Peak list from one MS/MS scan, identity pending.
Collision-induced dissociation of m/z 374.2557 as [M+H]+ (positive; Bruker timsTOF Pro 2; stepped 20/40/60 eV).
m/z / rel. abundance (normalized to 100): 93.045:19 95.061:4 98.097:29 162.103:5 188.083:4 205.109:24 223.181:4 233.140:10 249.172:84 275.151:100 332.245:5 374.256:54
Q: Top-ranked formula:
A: C20H31N5O2
Q: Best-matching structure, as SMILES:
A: C1(CNC(=O)N2CCCC(N(Cc3cncnc3)C(C)=O)CC2)CCCC1
